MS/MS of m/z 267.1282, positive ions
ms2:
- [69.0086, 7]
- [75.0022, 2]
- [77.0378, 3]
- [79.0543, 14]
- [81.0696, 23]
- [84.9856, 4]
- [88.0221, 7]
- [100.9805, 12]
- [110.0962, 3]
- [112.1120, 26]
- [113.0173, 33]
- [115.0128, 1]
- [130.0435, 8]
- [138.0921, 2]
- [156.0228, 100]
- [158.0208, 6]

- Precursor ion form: [M+H-H2O]+
- If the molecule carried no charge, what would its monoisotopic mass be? 284.1307
- Formulas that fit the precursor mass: C9H21FN4O3S (-1.2 ppm), C12H20N4O2S (+2.8 ppm), C11H22ClFN2O3 (+4.2 ppm), C15H22FO2P (-9.3 ppm), C7H18F2N8S (-10.0 ppm); 26 CHNOPSFCl formulas within 10 ppm
- Determine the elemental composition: C12H20N4O2S
- Compound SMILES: CCc1nnc(NC(=O)N(C)CC2(O)CCCC2)s1
- Instrument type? Bruker timsTOF Pro 2
- Collision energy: 40 eV
- Collision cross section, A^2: 159.2
